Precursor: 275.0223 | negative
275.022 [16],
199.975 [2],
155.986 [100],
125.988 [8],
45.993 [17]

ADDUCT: [M-H]-
NEUTRAL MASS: 276.0302
FORMULA: C13H9ClN2O3
FRAGMENTS: 155.986 C6H3ClNO2-; 125.988 C6H3ClO-; 45.993 NO2-
CLASS: Benzene and substituted derivatives / Nitrobenzenes
NAME: 2-Chloro-5-nitro-N-phenylbenzamide
SMILES: O=C(Nc1ccccc1)c1cc([N+](=O)[O-])ccc1Cl
INSTRUMENT: Orbitrap ID-X, MSn scans merged into one pseudo-MS2
COLLISION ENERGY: NCE 15/20/30/40/60 merged
